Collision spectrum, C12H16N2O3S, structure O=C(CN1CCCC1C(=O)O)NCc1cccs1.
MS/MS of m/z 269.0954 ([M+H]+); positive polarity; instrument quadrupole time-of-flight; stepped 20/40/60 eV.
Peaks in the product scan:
mz=70.066 int=4.2 "C4H8N+"
mz=82.065 int=4.5 "C5H8N+"
mz=97.011 int=100.0 "C5H5S+"
mz=100.076 int=21.1 "C5H10NO+"
mz=128.071 int=45.3 "C6H10NO2+"
mz=171.077 int=4.3 "C7H11N2O3+"
mz=223.091 int=51.9 "C11H15N2OS+"
mz=269.096 int=9.5 "C12H17N2O3S+"
